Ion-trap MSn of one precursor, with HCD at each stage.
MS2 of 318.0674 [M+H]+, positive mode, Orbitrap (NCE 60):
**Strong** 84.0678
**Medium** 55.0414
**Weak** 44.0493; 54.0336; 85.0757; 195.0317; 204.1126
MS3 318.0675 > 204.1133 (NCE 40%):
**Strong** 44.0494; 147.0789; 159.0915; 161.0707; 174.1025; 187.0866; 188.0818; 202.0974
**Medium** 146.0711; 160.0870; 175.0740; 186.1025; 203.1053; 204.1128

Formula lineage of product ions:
C12H17ClN3O3S+ -(CH3ClO2S)-> C11H14N3O+
Q: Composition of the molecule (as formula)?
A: C12H16ClN3O3S
Q: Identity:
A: Dabuzalgron
Q: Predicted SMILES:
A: Cc1c(OCC2=NCCN2)ccc(Cl)c1NS(C)(=O)=O
